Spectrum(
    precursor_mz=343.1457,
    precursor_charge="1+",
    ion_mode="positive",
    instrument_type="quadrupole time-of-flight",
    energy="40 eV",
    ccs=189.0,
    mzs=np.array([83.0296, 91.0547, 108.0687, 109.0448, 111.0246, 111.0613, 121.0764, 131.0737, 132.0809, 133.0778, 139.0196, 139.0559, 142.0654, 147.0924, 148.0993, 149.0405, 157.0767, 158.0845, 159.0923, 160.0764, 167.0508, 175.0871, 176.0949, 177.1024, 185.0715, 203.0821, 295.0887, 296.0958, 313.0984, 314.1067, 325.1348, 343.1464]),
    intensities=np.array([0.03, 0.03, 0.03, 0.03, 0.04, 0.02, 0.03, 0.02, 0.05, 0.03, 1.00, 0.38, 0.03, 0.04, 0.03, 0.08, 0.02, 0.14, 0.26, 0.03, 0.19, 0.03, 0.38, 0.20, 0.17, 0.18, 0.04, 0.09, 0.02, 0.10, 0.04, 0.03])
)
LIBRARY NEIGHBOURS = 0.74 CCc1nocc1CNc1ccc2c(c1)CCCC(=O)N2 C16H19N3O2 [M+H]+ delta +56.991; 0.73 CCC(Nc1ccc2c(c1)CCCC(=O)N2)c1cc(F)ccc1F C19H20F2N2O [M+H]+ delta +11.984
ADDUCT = [M+H]+
NEUTRAL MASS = 342.1380
CANDIDATE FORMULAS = C19H19FN2O3 (+1.3 ppm), C13H25Cl2FN4O (-1.5 ppm), C9H17F3N8O3 (+2.5 ppm), C9H20F2N8O2S (-4.0 ppm); 64 CHNOPSFCl formulas within 10 ppm
FORMULA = C19H19FN2O3
GROUPS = amide, lactam, benzene ring, aryl fluoride
SMILES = CCOc1c(F)cccc1C(=O)Nc1ccc2c(c1)CCCC(=O)N2
